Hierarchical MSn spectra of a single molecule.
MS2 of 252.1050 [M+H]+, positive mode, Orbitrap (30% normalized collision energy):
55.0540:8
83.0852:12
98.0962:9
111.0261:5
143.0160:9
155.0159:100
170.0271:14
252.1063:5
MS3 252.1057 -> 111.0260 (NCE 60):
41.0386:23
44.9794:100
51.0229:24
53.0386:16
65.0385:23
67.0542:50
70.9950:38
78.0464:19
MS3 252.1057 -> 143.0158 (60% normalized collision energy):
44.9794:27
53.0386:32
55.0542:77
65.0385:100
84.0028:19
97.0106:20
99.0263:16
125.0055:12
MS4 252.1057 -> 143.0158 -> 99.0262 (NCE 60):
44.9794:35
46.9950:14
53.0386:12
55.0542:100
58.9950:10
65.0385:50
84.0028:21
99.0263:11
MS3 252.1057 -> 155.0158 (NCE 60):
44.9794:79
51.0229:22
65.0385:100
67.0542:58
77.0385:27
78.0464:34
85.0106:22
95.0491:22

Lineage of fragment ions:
C13H18NO2S+ -(C7H11NO2)-> C6H7S+
C13H18NO2S+ -(C7H11N)-> C6H7O2S+ -(CO2)-> C5H7S+
C13H18NO2S+ -(C6H11N)-> C7H7O2S+
1. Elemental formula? C13H17NO2S
2. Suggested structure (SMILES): O=C(O)c1cc2c(s1)CN(C1CCCCC1)C2
